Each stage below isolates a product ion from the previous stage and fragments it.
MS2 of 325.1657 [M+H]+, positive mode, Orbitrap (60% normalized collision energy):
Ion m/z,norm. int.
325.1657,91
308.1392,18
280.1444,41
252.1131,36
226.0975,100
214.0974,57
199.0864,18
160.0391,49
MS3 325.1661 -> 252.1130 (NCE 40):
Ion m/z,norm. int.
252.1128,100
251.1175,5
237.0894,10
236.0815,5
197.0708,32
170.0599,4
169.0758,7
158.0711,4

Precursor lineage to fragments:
C18H21N4O2+ -(C3H7NO)-> C15H14N3O+
Formula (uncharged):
C18H20N4O2
Give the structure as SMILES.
CCc1nc(N2CCC(C(N)=O)CC2)c2oc3ccccc3c2n1
